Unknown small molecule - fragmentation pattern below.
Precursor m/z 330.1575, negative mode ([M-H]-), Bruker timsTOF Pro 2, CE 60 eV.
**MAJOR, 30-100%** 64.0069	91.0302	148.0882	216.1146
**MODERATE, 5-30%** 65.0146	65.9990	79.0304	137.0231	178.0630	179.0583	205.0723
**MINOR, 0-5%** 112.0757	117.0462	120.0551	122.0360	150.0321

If [M-H]- is correct, the neutral compound is 330.1575 + 1.0073 = 331.1648 Da.
How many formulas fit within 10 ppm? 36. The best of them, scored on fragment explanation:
C16H21N5O3 +1.0 ppm, 100%
C11H22ClN9O +3.6 ppm, 100%
C10H22N9O2P +4.1 ppm, 100%
C14H20F3N5O +8.4 ppm, 99%
C11H19F2N9O -9.9 ppm, 94%
Result: C16H21N5O3 (+1.0 ppm, RDBE 9). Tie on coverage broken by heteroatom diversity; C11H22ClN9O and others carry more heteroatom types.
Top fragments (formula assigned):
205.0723 C9H9N4O2-, loss of C7H11NO
179.0583 C7H7N4O2-, loss of C9H13NO
178.0630 C8H8N3O2-, loss of C8H12N2O
148.0882 C8H10N3-, loss of C8H10N2O3
122.0360 C5H4N3O-, loss of C11H16N2O2
120.0551 C6H6N3-, loss of C10H14N2O3
91.0302 C5H3N2-, loss of C11H17N3O3
65.9990 C3NO-, loss of C13H20N4O2
Give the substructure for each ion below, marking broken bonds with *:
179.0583 *Nc1c(C#N)c(=O)n(C)c(=O)n1C
Candidate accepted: Cn1c(NC2CCN(C(=O)C3CC3)CC2)c(C#N)c(=O)n(C)c1=O, C16H21N5O3.
